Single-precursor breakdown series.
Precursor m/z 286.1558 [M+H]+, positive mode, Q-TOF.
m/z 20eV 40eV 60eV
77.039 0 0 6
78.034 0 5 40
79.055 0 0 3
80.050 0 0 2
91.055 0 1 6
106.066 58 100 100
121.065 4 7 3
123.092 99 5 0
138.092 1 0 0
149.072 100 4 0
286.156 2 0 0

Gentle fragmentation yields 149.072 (C8H9N2O+) as the main ion, while stronger fragmentation makes 106.066 (C7H8N+) the main ion.
Q: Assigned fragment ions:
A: 149.072 C8H9N2O+, 123.092 C7H11N2+, 106.066 C7H8N+, 78.034 C5H4N+
Q: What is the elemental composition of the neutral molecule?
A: C16H19N3O2
Q: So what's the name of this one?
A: 3-[(3-methoxyphenyl)methyl]-1-[1-(pyridin-2-yl)ethyl]urea
Q: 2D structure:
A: COc1cccc(CNC(=O)NC(C)c2ccccn2)c1
